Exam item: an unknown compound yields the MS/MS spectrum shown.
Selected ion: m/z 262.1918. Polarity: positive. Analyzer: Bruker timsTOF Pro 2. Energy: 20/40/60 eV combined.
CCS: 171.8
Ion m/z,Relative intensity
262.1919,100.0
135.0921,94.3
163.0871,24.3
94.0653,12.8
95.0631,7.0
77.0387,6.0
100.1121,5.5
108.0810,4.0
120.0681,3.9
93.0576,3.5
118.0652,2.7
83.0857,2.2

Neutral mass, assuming [M+H]+: 262.1918 - 1.0073 = 261.1845 Da.
Filtering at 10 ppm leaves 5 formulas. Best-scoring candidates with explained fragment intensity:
C15H23N3O +1.6 ppm, 96%
C12H24FN3O2 -2.8 ppm, 5%
C13H28NO2P -4.8 ppm, 9%
C8H20FN9 +7.5 ppm, 19%
Best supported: C15H23N3O, mass error +1.6 ppm, RDBE 6.
Working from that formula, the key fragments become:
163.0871 C9H11N2O+, loss of C6H13N
135.0921 C8H11N2+, loss of C7H13NO
108.0810 C7H10N+, loss of C8H14N2O
100.1121 C6H14N+, loss of C9H10N2O
94.0653 C6H8N+, loss of C9H16N2O
Identified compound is N-(cyclopentylmethyl)-3-methyl-4,5,6,7-tetrahydro-1H-indazole-5-carboxamide; C15H23N3O; Cc1n[nH]c2c1CC(C(=O)NCC1CCCC1)CC2
